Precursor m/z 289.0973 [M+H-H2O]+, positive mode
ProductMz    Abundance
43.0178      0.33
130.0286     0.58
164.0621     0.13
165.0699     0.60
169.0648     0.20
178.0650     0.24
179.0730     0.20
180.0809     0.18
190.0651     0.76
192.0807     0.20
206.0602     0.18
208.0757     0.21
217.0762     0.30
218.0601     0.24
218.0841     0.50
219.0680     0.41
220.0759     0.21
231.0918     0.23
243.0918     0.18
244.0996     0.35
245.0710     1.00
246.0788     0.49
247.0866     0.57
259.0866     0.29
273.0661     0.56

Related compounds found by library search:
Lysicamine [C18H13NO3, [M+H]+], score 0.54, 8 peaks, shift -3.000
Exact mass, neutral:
306.1004
Provide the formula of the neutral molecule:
C18H14N2O3
Major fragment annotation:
273.0661 C17H9N2O2+; 247.0866 C16H11N2O+; 245.0710 C16H9N2O+; 165.0699 C13H9+; 130.0286 C8H4NO+
Precursor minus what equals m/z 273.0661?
CH4
Note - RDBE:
13
What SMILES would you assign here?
Cc1cc(NC(=O)c2ccccc2C(=O)c2ccccc2)no1
Instrument:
Orbitrap ID-X
Collision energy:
60% (normalized)
